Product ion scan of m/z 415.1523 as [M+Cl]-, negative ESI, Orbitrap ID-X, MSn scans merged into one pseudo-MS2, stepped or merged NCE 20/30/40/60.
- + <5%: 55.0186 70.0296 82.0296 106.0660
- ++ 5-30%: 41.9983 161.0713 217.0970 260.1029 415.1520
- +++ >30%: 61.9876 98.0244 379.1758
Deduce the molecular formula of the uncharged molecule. C21H24N4O3. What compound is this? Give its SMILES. O=C(CCNC(=O)C1CC(=O)N(Cc2ccccc2)C1)NCc1cccnc1.
